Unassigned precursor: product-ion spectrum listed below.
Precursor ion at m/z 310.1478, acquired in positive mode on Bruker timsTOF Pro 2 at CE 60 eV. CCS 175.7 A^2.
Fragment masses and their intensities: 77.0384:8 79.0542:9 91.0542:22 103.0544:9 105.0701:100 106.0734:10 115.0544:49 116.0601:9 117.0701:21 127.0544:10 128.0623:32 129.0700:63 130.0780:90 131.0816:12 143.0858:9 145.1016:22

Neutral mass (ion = [M+H]+): 310.1478 - 1.0073 = 309.1405 Da.
Got 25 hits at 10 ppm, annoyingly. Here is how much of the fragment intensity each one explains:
C16H21ClFN3 -0.9 ppm, 93%
C14H17F2N5O +1.3 ppm, 93%
C16H23NO3S +2.1 ppm, 93%
C17H16FN5 +5.0 ppm, 93%
C14H20FN5S -5.9 ppm, 93%
NOTE: C16H23NO3S and C17H16FN5 tie on coverage -> reporting C16H23NO3S (+2.1 ppm, RDBE 6)
Fragment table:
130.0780 C10H10+, loss of C6H14NO3S
129.0700 C10H9+, loss of C6H15NO3S
128.0623 C10H8+, loss of C6H16NO3S
115.0544 C9H7+, loss of C7H17NO3S
105.0701 C8H9+, loss of C8H15NO3S
Fragment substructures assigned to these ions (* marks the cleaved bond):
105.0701 *c1cc(C)cc(C)c1
Hence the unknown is N(CCCS(C)(=O)=O)C(=O)C1(c2cc(C)cc(C)c2)CC1, corresponding to C16H23NO3S.
